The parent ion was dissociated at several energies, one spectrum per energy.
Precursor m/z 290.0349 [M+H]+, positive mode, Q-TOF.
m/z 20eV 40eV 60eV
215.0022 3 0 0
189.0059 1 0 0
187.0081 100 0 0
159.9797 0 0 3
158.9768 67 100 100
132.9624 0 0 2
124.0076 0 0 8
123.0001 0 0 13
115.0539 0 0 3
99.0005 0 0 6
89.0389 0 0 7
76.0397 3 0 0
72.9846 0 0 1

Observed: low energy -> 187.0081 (C9H9Cl2+) base peak; high energy -> 158.9768 (C7H5Cl2+) base peak.
Fragments: 187.0081 C9H9Cl2+; 158.9768 C7H5Cl2+; 123.0001 C7H4Cl+
Formula: C12H13Cl2NO3
Smiles: CC(Cc1ccc(Cl)cc1Cl)C(=O)NCC(=O)O
Name: 2-{2-[(2,4-dichlorophenyl)methyl]propanamido}acetic acid
